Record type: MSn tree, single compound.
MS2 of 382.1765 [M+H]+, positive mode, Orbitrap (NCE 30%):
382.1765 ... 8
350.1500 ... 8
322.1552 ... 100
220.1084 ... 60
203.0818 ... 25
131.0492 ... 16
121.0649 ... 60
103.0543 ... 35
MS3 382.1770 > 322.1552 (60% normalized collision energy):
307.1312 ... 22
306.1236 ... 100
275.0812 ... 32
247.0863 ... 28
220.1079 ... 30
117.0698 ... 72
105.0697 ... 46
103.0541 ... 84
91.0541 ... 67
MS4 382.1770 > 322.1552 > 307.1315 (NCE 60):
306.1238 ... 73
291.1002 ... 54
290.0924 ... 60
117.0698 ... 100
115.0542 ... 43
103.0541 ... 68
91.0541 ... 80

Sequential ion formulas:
C21H24N3O4+ -(C2H4O2)-> C19H20N3O2+ -(CH3)-> C18H17N3O2+
Suggest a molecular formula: C21H23N3O4. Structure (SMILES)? COC(=O)C(Cc1ccccc1)NC(=O)c1cc(C(C)C)nc2onc(C)c12. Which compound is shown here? EiM08-20111.
